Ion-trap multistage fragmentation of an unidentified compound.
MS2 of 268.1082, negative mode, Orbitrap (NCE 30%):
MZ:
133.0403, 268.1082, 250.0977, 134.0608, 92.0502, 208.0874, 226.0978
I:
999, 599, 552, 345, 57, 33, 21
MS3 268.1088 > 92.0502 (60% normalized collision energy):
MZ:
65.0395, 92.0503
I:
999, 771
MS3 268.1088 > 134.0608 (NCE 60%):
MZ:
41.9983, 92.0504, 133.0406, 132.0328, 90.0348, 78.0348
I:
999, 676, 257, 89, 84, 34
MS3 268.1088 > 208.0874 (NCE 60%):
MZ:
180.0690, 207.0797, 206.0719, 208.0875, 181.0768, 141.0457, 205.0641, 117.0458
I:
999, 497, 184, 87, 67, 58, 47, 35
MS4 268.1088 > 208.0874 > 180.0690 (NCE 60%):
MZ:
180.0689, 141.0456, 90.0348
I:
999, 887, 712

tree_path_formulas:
C15H14N3O2- -(C9H8N2O2)-> C6H6N-
C15H14N3O2- -(C7H6N2O)-> C8H8NO-
C15H14N3O2- -(C2H4O2)-> C13H10N3- -(CH2N)-> C12H8N2-
ADDUCT	[M-H]-
FORMULA	C15H15N3O2
CLASS	Benzenoids > Benzene and substituted derivatives > Anilides
NAME	Tacedinaline
SMILES	CC(=O)Nc1ccc(C(=O)Nc2ccccc2N)cc1
